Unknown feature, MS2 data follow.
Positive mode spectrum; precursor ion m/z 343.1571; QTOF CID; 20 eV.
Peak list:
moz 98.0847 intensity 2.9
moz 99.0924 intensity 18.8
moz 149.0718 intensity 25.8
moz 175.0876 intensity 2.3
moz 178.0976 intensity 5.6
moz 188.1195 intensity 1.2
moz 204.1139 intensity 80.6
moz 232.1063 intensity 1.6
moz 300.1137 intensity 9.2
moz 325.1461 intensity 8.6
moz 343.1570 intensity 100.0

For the [M+H]+ case the neutral comes to 343.1571 - 1.0073 = 342.1498 Da.
56 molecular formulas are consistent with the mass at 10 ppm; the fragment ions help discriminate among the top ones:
C15H20F2N4O3 -1.5 ppm, 100%
C18H19FN4O2 +1.8 ppm, 100%
C11H16F2N10O +6.3 ppm, 100%
Fragment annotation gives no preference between C18H19FN4O2 and C15H20F2N4O3; C18H19FN4O2 is the formula (+1.8 ppm, RDBE 11).
Identify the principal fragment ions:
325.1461 C18H18FN4O+, loss of water (H2O)
300.1137 C16H15FN3O2+, loss of C2H5N
178.0976 C9H12N3O+, loss of C9H8FNO
99.0924 C5H11N2+, loss of C13H9FN2O2
The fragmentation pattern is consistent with O=C(CN1CCN(C(=O)c2ccccn2)CC1)Nc1ccc(F)cc1, formula C18H19FN4O2.
